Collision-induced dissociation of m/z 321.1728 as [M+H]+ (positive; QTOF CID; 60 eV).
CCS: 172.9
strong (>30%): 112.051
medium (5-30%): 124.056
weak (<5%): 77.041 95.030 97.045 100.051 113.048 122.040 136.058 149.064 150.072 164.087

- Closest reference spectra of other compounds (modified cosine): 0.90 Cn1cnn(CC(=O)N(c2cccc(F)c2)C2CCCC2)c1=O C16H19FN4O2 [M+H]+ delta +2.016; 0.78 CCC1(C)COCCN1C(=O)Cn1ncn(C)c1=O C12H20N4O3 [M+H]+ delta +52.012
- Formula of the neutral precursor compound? C16H21FN4O2
- Which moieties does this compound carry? amide, benzene ring, aryl fluoride
- Write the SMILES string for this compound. Cn1cnn(CC(=O)N(CC(C)(C)C)c2ccc(F)cc2)c1=O
- What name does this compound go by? N-(2,2-dimethylpropyl)-N-(4-fluorophenyl)-2-(4-methyl-5-oxo-4,5-dihydro-1H-1,2,4-triazol-1-yl)acetamide
